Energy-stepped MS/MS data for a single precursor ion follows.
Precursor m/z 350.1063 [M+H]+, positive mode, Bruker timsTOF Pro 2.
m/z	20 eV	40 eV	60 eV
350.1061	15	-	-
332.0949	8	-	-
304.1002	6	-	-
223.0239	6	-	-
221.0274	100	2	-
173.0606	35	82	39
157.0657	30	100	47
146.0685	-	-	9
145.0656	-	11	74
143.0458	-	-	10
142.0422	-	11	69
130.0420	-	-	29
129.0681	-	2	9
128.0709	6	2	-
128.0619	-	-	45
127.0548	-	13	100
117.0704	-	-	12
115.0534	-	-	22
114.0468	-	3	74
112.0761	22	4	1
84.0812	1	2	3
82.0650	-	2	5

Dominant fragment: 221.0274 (C11H9O3S+) at low energy, 127.0548 (C10H7+) at high energy.
Q: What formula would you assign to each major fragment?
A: 221.0274 C11H9O3S+; 157.0657 C11H9O+; 145.0656 C10H9O+; 142.0422 C10H6O+; 127.0548 C10H7+; 117.0704 C9H9+; 114.0468 C9H6+; 112.0761 C6H10NO+
Q: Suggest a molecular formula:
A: C17H19NO5S
Q: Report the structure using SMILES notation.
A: COc1ccc(S(=O)(=O)N2CCC(C(=O)O)CC2)c2ccccc12
